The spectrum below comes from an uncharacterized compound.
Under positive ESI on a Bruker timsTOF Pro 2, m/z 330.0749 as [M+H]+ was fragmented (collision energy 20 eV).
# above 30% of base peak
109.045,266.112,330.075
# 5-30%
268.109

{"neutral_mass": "329.0668", "precursor_ion": "C13H17FN3O2S2+", "fragments": "109.045 C7H6F+", "diagnostic_ions": "109.045 = fluorobenzyl", "formula": "C13H16FN3O2S2", "rdbe": "7", "groups": "sulfonamide, benzene ring, aryl fluoride", "smiles": "CC(C)(C)c1nnc(NS(=O)(=O)Cc2cccc(F)c2)s1", "name": "N-(5-tert-butyl-1,3,4-thiadiazol-2-yl)-1-(3-fluorophenyl)methanesulfonamide"}
